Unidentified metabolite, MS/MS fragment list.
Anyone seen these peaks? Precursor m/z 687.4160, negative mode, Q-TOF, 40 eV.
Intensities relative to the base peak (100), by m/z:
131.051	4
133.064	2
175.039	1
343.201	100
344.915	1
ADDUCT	[2M-H]-
NEUTRAL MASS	344.2100
FRAGMENTS	343.201 C20H27N2O3-, 131.051 C9H7O-
FORMULA	C20H28N2O3
SMILES	CN1CCN(C(=O)CCc2ccccc2C(=O)O)C2(CCCCC2)C1
